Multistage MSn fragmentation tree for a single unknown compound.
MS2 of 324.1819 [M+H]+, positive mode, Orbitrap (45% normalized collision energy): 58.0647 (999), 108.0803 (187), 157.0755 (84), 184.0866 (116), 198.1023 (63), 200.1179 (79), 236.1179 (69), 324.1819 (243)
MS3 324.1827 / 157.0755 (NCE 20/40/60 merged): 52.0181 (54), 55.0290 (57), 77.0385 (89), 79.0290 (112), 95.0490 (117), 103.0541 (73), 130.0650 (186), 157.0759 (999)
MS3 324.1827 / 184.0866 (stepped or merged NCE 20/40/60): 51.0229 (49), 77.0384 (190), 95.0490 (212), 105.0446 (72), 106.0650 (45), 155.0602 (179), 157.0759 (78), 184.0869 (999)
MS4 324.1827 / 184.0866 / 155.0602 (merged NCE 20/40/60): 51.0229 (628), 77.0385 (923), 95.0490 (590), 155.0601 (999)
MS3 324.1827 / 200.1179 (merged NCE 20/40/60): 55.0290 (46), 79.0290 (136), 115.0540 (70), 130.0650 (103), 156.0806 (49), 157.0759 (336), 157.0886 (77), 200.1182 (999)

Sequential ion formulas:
C18H22N5O+, minus C8H13N3O gives C10H9N2+
C18H22N5O+, minus C7H12N2O gives C11H10N3+, minus CH3N gives C10H7N2+
C18H22N5O+, minus C6H8N2O gives C12H14N3+
FORMULA	C18H21N5O
SMILES	NC(=O)CN1CC2CN(c3ccc(-c4ccccc4)nn3)CC2C1
